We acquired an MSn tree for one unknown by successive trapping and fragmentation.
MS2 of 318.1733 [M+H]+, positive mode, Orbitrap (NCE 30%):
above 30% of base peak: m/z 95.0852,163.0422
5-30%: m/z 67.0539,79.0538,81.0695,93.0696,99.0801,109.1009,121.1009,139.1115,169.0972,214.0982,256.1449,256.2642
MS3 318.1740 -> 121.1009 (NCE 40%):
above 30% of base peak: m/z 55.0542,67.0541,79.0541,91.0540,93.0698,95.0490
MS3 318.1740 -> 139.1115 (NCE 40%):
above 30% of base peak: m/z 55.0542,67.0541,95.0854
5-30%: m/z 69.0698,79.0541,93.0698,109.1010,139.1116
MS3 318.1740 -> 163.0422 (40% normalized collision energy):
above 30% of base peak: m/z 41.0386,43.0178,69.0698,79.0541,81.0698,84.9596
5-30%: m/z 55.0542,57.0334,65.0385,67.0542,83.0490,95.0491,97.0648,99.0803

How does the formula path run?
C15H28NO4S+ -(C6H15NO4S)-> C9H13+
C15H28NO4S+ -(C6H13NO3S)-> C9H15O+
C15H28NO4S+ -(C9H17NO)-> C6H11O3S+
Deduce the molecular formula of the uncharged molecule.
C15H27NO4S
2D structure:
O=S(=O)(CCC1CCOC1)NC1CCCC12CCOCC2
